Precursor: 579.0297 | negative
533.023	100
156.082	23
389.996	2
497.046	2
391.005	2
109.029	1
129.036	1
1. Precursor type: [M+HCOO]-
2. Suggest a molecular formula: C25H18Cl3FN2O4
3. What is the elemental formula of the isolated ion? C26H19Cl3FN2O6-
4. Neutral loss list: CH2O2 (formic acid from the adduct) to 533.023
5. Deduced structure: Cc1cn(C(=O)c2c(-c3c(Cl)cc(Cl)cc3Cl)noc2C(C)(C)F)c2cccc(C=CC(=O)O)c12
6. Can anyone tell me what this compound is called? Safusidenib
7. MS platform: Orbitrap ID-X
8. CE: stepped or merged NCE 15/20/60
